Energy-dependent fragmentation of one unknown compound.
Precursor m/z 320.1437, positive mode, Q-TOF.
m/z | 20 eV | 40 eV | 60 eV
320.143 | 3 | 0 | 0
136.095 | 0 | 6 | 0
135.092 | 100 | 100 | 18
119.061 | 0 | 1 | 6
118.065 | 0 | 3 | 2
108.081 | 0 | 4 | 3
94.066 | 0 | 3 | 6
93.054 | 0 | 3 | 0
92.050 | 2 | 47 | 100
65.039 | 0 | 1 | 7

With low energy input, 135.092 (C8H11N2+) is the prominent product ion; with high energy input, 92.050 (C6H6N+) is.
Adduct: [M+H]+
Fragments: 135.092 C8H11N2+; 92.050 C6H6N+
Formula: C16H21N3O2S
Smiles: CCS(=O)(=O)c1ccccc1NCc1cccnc1N(C)C
